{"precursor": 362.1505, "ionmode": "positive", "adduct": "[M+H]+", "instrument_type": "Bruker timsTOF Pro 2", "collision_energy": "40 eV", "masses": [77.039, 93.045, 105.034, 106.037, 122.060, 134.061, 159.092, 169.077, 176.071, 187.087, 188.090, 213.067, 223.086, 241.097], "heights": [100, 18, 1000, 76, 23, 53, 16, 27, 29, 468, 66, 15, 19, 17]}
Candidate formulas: C15H24ClF4NO2 (+0.1 ppm), C21H19N3O3 (+1.6 ppm), C19H24NO4P (-3.0 ppm), C13H23N5O5S (+3.4 ppm); 81 CHNOPSFCl formulas within 10 ppm
Formula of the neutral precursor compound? C21H19N3O3
Best-matching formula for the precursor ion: C21H20N3O3+
Which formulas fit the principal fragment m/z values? 187.087 C11H11N2O+; 134.061 C8H8NO+; 105.034 C7H5O+; 77.039 C6H5+
Detected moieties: amide; benzene ring; pyridine
2D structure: O=C(CCNC(=O)c1ccccc1)Nc1cccnc1Oc1ccccc1
